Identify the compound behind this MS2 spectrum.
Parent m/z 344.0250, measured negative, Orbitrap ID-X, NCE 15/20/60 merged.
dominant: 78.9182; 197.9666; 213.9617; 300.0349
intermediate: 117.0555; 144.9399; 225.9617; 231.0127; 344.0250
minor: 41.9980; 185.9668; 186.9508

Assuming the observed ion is [M-H]-, M is 344.0250 + 1.0073 = 345.0323 Da.
The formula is C12H16BrN3O4 (-0.4 ppm, RDBE 6).
MS2 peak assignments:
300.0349 C11H15BrN3O2-, loss of carbon dioxide (CO2)
225.9617 C7H5BrN3O-, loss of C5H10O3
213.9617 C6H5BrN3O-, loss of C6H10O3
197.9666 C6H5BrN3-, loss of C6H10O4
186.9508 C5H4BrN2O-, loss of C7H11NO3
185.9668 C5H5BrN3-, loss of C7H10O4
144.9399 C3H2BrN2-, loss of C9H13NO4
78.9182 Br-, loss of C12H15N3O4; bromide
41.9980 CNO-, loss of C11H15BrN2O3; cyanate
We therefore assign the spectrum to CC(C)(C)OC(=O)N1CCn2c(nc(Br)c2C(=O)O)C1, a compound of formula C12H16BrN3O4.
